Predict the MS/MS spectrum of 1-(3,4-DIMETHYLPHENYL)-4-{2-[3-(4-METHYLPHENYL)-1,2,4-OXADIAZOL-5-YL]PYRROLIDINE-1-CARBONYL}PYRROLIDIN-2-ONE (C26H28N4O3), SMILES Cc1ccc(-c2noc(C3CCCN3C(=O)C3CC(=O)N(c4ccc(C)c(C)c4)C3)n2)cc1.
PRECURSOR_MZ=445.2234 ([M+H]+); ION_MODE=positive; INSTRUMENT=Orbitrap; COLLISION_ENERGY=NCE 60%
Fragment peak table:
Mass	70.065	81.033	98.060	105.069	122.060	124.075	134.096	137.083	187.086	188.107
Height	64	2	3	2	2	7	100	4	3	3
